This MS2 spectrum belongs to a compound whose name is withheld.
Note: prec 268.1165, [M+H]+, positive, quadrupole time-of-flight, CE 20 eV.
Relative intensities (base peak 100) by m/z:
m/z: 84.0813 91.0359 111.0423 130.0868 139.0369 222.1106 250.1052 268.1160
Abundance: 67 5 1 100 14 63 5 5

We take [M+H]+, so the intact neutral weighs 268.1165 - 1.0073 = 267.1092 Da.
15 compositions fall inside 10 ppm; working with C11H16F3NO3 (+3.7 ppm; RDBE 3).
The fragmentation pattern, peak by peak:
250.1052 C11H15F3NO2+, loss of water (H2O)
222.1106 C10H15F3NO+, loss of formic acid (or H2O + CO) (CH2O2)
139.0369 C5H6F3O+, loss of C6H11NO2
130.0868 C6H12NO2+, loss of C5H5F3O
91.0359 C4H5F2+, loss of C7H12FNO3
84.0813 C5H10N+, loss of C6H7F3O3; tetrahydropyridinium (piperidine type)
Product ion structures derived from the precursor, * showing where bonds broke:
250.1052 *C(=O)C1CCCCN1C(=O)CC(C)C(F)(F)F
222.1106 *C1CCCCN1C(=O)CC(C)C(F)(F)F
139.0369 *C(=O)CC(C)C(F)(F)F
130.0868 *N1CCCCC1C(=O)O
We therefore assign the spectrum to CC(CC(=O)N1CCCCC1C(=O)O)C(F)(F)F, a compound of formula C11H16F3NO3.
